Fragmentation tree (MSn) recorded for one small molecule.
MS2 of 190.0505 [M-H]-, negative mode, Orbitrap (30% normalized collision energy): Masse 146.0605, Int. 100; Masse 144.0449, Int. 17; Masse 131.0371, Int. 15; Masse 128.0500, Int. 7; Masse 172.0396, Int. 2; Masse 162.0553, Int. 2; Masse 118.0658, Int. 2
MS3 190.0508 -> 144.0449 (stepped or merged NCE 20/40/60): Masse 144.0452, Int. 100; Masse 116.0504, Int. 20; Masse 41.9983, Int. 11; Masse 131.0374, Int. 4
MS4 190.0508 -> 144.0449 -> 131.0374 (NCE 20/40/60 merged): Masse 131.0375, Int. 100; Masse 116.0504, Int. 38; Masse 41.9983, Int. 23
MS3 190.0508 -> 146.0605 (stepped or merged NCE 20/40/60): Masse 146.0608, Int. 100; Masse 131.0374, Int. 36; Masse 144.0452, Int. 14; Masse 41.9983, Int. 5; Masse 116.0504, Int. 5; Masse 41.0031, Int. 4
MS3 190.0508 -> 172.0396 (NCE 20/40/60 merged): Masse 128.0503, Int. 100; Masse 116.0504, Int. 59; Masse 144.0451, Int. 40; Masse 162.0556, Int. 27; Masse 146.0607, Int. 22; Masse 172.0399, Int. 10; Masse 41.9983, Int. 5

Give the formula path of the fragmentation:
C10H8NO3- -(CH2O2)-> C9H6NO- -(CH)-> C8H5NO-
C10H8NO3- -(CO2)-> C9H8NO-
C10H8NO3- -(H2O)-> C10H6NO2-
FORMULA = C10H9NO3
CLASS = Indoles and derivatives
SMILES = O=C(O)CC1C(=O)Nc2ccccc21
NAME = Oxindole-3-acetic acid
